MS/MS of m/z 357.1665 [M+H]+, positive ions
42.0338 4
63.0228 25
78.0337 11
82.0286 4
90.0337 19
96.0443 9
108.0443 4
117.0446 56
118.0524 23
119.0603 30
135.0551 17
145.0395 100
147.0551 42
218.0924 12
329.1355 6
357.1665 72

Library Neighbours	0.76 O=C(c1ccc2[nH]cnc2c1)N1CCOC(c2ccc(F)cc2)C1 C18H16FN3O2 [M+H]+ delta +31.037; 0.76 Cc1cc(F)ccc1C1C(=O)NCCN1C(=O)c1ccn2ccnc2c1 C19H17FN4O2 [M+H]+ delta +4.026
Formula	C17H20N6O3
Fragments	147.0551 C8H7N2O+, 145.0395 C8H5N2O+, 117.0446 C7H5N2+
Rdbe	11
Smiles	CCn1c(C2CC(OC)CN2C(=O)c2ccc3nccn3c2)n[nH]c1=O
Instrument	Orbitrap ID-X, MSn scans merged into one pseudo-MS2
Collision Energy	stepped or merged NCE 20/40/45/60
